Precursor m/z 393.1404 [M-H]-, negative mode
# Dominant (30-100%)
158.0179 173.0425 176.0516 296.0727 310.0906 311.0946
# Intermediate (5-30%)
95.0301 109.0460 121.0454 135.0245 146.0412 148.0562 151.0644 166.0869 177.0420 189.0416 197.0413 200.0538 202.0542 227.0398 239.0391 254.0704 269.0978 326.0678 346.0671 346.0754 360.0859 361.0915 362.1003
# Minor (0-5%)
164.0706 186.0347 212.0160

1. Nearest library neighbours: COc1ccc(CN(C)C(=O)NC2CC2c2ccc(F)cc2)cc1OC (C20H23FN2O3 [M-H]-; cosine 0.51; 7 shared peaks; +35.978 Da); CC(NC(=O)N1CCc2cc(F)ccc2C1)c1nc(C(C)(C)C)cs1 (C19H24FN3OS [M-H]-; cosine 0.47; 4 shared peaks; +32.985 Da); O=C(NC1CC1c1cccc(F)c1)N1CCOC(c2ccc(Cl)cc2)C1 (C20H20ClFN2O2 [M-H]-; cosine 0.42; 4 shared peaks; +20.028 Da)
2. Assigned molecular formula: C20H21F3N2O3
3. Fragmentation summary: 361.0915 C19H14F3NO3-, 360.0859 C19H13F3NO3-, 346.0671 C18H11F3NO3-, 176.0516 C10H7FNO-, 173.0425 C8H7F2O2-
4. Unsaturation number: 10
5. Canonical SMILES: COc1cc(CN(C)C(=O)NC2CC2c2ccc(F)cc2)ccc1OC(F)F
6. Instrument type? Bruker timsTOF Pro 2
7. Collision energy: 40 eV
8. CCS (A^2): 190.0
